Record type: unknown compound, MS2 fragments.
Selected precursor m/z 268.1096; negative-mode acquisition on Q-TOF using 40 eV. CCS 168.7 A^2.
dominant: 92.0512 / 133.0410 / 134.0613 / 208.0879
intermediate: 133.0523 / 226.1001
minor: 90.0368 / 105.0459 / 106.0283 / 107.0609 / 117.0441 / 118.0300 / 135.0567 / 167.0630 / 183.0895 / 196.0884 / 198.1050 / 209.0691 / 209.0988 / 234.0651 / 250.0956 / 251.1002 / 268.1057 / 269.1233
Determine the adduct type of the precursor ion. [M-H]-. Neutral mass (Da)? 269.1164. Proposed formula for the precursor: C15H14N3O2-. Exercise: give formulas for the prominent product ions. 226.1001 C13H12N3O-; 208.0879 C13H10N3-; 134.0613 C8H8NO-; 133.0410 C7H5N2O-; 92.0512 C6H6N-. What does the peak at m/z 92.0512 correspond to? C6H6N-. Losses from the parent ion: C2H2O (ketene) to 226.1001. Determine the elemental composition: C15H15N3O2. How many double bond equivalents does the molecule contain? 10. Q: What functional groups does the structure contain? amide; benzene ring; pyridine. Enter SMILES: CC(=O)Nc1cccc(C(=O)Nc2ncccc2C)c1.
